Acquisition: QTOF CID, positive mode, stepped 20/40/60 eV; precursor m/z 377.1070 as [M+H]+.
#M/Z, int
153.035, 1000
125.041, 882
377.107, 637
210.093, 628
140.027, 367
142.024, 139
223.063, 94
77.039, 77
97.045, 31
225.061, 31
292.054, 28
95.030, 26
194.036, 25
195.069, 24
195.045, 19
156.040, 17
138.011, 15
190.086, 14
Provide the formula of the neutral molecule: C19H18ClFN2O3. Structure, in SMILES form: CN(Cc1ccc(C(=O)O)cc1F)C1CCN(c2ccccc2Cl)C1=O. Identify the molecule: 4-({[1-(2-chlorophenyl)-2-oxopyrrolidin-3-yl](methyl)amino}methyl)-3-fluorobenzoic acid.
